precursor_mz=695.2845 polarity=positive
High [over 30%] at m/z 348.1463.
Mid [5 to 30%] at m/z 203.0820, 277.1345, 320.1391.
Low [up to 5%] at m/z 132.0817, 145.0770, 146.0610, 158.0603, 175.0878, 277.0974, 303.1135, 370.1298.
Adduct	[2M+H]+
Neutral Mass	347.1382
Formula	C19H17N5O2
Fragments	348.1463 C19H18N5O2+, 146.0610 C9H8NO+
Smiles	Cc1cccc(-n2cc(C(=O)N3CCNC(=O)c4ccccc43)nn2)c1
Name	1-[1-(3-methylphenyl)-1H-1,2,3-triazole-4-carbonyl]-2,3,4,5-tetrahydro-1H-1,4-benzodiazepin-5-one
Instrument	Bruker timsTOF Pro 2
Collision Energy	stepped 20/40/60 eV
Ccs	253.3
